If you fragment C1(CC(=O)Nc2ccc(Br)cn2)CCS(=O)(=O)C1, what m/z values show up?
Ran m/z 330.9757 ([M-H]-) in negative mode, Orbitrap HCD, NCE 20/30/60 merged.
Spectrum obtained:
mz	intensity	Annotation
63.962	999	O2S-
330.976	941	C11H12BrN2O3S-
78.918	474	Br-
64.970	444	HO2S-
170.955	422
44.998	187
